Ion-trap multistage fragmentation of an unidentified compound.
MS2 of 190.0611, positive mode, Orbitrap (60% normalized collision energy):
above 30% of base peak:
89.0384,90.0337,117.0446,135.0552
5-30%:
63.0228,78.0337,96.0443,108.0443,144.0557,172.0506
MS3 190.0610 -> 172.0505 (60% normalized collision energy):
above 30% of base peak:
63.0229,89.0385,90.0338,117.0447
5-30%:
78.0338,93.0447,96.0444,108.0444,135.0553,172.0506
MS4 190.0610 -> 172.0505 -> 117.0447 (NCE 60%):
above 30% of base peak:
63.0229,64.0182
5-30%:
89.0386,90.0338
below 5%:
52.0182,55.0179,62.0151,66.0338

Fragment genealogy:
C9H8N3O2+ -(H2O)-> C9H6N3O+ -(C2HNO)-> C7H5N2+
Question: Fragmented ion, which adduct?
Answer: [M+H]+
Question: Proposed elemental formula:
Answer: C9H7N3O2
Question: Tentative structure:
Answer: O=C(O)c1cccnc1-n1cccn1
